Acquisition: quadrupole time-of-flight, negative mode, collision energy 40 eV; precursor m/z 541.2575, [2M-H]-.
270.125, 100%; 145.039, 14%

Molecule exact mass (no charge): 271.1321. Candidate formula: C15H17N3O2. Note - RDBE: 9.
